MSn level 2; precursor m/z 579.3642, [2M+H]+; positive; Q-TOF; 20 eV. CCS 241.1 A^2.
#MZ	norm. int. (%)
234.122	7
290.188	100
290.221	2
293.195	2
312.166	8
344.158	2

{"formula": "C16H23N3O2", "fragments": "290.188 C16H24N3O2+, 234.122 C12H16N3O2+", "groups": "amide, lactam, pyridine", "name": "N-(1-tert-butyl-5-oxopyrrolidin-3-yl)-5-ethylpyridine-3-carboxamide", "smiles": "c1ncc(CC)cc1C(=O)NC1CC(=O)N(C(C)(C)C)C1"}
